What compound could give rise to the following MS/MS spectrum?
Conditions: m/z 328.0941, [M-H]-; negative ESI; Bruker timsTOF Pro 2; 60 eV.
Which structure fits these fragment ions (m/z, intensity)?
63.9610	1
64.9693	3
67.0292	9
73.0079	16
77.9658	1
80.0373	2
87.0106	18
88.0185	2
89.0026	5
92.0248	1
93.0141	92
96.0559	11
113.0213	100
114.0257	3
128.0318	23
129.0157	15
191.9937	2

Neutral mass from [M-H]-: 328.0941 + 1.0073 = 329.1014 Da.
Of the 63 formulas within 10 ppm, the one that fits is C14H17F2N3O2S (+1.3 ppm, RDBE 7).
Peak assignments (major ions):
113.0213 C6H3F2-, loss of C8H13N3O2S
96.0559 C4H6N3-, loss of C10H10F2O2S
93.0141 C6H2F-, loss of C8H14FN3O2S
73.0079 C6H-, loss of C8H15F2N3O2S
67.0292 C3H3N2-, loss of C11H13F2NO2S
Give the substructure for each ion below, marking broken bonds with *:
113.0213 *c1cc(F)cc(F)c1
96.0559 *NCc1nccn1*
67.0292 *c1nccn1*
Formula C14H17F2N3O2S - structure CC(C)Cn1ccnc1CNS(=O)(=O)c1cc(F)cc(F)c1.
